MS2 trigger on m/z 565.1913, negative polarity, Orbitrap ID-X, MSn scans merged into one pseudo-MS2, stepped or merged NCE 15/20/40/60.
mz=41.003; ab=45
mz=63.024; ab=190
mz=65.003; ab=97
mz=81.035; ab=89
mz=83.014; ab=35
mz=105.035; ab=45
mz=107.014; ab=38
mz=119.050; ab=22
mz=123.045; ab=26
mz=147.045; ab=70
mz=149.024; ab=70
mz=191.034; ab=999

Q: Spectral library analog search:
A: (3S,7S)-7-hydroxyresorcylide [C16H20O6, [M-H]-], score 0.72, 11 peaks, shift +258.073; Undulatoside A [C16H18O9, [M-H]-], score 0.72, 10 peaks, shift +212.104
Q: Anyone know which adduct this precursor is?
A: [M+HCOO]-
Q: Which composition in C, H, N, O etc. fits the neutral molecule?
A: C26H32O11
Q: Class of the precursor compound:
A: Lipids and lipid-like molecules / Saccharolipids
Q: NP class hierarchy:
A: Polyketides > Chromanes
Q: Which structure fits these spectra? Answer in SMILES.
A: Cc1cc(=O)c2c(O)cc(OC3OC(COC(=O)C4=CCC(C(C)(C)O)CC4)C(O)C(O)C3O)cc2o1
Q: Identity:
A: cypellocarpin C
Q: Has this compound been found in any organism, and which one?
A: Eucalyptus cypellocarpa, Eucalyptus camaldulensis and others
